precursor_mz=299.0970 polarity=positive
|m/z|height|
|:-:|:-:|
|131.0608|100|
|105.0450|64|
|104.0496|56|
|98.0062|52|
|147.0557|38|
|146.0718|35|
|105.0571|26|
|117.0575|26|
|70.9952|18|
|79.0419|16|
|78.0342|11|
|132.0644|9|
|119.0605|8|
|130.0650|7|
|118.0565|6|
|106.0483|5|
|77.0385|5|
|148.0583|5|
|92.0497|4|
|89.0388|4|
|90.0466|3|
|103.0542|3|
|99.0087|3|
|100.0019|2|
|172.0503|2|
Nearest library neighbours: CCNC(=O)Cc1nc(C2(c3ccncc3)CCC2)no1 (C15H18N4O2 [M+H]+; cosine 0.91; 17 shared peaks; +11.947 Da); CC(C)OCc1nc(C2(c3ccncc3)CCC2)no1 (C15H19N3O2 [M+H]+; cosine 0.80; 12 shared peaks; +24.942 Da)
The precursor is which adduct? [M+H]+
Anyone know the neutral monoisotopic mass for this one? 298.0888
Assigned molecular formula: C15H14N4OS
Can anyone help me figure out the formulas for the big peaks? 105.0450 C6H5N2+; 104.0496 C7H6N+; 98.0062 C4H4NS+
SMILES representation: C1CC(c2ccncc2)(c2noc(Cc3cscn3)n2)C1
Identify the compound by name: 4-(1-{5-[(1,3-thiazol-4-yl)methyl]-1,2,4-oxadiazol-3-yl}cyclobutyl)pyridine
MS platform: Bruker timsTOF Pro 2
Which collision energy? 60 eV
CCS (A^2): 174.4
